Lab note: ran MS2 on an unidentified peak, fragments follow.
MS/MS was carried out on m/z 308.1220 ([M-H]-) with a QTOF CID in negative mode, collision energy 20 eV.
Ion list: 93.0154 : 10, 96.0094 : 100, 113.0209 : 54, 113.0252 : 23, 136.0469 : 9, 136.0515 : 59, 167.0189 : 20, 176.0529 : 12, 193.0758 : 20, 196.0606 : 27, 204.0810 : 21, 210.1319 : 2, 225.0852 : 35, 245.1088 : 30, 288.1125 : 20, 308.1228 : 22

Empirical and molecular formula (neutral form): C15H17F2N3O2. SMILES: CCC(NC(=O)NCc1cc(C)no1)c1cc(F)ccc1F.
